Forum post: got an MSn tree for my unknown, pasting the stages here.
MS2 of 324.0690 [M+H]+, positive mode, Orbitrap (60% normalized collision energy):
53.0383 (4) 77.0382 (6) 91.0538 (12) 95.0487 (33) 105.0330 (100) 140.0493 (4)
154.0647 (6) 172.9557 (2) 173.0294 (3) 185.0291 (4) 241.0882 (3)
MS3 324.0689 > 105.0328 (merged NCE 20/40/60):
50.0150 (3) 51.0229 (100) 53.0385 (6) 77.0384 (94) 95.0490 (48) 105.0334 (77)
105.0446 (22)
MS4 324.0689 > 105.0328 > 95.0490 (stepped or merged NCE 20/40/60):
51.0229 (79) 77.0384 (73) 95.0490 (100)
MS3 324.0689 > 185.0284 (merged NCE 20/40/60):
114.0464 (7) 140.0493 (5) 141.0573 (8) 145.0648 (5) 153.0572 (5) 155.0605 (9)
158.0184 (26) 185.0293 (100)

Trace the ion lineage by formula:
C18H14NO3S+ -(C11H9NO2S)-> C7H5O+
Which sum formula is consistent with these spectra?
C18H13NO3S
Best-matching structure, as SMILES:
O=C(CN1c2cccc3cccc(c23)S1(=O)=O)c1ccccc1
